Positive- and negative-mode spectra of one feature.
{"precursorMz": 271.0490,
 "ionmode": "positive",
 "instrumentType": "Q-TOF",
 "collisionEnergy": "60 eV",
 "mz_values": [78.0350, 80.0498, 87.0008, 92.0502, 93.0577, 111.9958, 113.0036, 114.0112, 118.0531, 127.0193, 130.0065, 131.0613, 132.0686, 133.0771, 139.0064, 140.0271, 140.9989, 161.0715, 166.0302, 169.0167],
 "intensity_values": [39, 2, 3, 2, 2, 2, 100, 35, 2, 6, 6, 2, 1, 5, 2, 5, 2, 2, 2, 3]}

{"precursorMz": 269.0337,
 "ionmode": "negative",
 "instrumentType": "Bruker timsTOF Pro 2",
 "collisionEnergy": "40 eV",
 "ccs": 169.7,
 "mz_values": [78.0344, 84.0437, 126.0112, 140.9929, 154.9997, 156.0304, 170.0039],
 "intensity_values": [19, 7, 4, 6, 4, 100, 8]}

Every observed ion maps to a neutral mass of 270.0417 from 271.0490 as [M+H]+; 270.0410 from 269.0337 as [M-H]-.
1. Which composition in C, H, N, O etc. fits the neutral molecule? C11H11ClN2O4
2. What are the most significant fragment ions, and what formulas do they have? from the [M-H]- precursor, 156.0304 C6H6NO4-; 84.0437 C4H6NO-; 78.0344 C5H4N-
3. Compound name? rac-(2R,3S)-3-(3-chloropyridine-4-amido)oxolane-2-carboxylic acid
4. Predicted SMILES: Clc1cnccc1C(=O)NC1CCOC1C(=O)O
